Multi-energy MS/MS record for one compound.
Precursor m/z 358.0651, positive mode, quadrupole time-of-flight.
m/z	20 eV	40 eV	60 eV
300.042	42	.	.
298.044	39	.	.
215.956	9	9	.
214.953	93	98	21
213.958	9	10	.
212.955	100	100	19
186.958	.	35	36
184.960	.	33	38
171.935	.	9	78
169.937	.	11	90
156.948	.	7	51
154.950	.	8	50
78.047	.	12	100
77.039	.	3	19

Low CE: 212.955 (C8H6BrO2+) most intense. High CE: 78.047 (C6H6+) most intense.
1. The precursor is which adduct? [M+H]+
2. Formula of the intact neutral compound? C15H20BrNO4
3. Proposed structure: CCCC(C)(NC(=O)c1cc(OC)ccc1Br)C(=O)OC
